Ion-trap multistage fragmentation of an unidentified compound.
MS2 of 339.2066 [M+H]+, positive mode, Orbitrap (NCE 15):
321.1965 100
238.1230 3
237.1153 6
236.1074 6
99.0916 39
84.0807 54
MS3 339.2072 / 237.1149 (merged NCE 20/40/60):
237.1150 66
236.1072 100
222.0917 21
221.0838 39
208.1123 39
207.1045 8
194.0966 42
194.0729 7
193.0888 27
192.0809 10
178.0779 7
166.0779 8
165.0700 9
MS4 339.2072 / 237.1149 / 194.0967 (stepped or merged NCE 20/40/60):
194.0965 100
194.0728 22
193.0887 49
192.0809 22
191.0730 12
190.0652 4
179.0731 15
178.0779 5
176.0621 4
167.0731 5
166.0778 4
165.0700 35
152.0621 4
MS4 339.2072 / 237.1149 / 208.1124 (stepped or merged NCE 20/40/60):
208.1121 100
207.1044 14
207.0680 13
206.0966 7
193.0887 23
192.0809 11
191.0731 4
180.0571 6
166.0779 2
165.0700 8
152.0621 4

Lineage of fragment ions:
C21H27N2O2+, minus C5H12NO gives C16H15NO+, minus C2H3O gives C14H12N+
C21H27N2O2+, minus C5H12NO gives C16H15NO+, minus CHO gives C15H14N+
1. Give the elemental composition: C21H26N2O2
2. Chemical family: Diphenylmethanes
3. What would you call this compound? 2-hydroxy-2,2-bis(3-methylphenyl)-N-(1-piperidinyl)acetamide
4. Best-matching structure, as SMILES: Cc1cccc(C(O)(C(=O)NN2CCCCC2)c2cccc(C)c2)c1
